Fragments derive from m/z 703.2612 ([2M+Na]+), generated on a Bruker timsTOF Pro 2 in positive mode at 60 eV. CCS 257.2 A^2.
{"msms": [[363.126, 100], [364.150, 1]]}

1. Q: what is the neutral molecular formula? C18H20N4OS
2. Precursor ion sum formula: C36H40N8NaO2S2+
3. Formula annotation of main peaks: 363.126 C18H20N4NaOS+
